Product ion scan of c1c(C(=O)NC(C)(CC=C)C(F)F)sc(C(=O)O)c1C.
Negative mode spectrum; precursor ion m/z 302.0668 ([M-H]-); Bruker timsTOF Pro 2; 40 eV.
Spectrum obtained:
mz;rel. int.;Ion
70.9951;100.0;
120.9990;3.2;C6H3NS-
122.0072;23.7;C6H4NS-
140.0178;23.3;C6H6NOS-
238.0692;13.5;
238.0813;6.4;
